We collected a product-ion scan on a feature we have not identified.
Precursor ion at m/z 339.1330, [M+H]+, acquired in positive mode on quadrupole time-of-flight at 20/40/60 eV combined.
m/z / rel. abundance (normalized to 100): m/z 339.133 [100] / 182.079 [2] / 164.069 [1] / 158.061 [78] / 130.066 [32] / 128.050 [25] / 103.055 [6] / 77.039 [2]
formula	C17H17F3N2O2
smiles	O=C(c1cnc2ccccc2c1)N1CCCC(O)(C(F)(F)F)CC1
name	1-(quinoline-3-carbonyl)-4-(trifluoromethyl)azepan-4-ol
